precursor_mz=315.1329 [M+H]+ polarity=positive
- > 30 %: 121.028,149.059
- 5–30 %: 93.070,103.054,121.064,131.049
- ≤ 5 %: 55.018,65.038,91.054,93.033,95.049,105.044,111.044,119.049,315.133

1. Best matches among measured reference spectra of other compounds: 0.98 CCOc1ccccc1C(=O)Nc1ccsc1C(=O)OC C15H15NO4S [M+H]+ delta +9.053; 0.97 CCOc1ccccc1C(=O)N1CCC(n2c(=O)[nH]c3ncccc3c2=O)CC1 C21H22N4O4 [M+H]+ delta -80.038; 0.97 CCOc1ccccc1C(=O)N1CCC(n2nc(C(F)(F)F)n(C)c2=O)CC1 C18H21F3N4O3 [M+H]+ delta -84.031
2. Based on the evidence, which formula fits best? C17H18N2O4
3. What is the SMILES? CCOc1ccccc1C(=O)NN1C(=O)C2CC=CCC2C1=O
4. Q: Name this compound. N-(1,3-dioxo-1,3,3a,4,7,7a-hexahydro-2H-isoindol-2-yl)-2-ethoxybenzamide
5. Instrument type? Orbitrap ID-X
6. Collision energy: NCE 15/20/60 merged
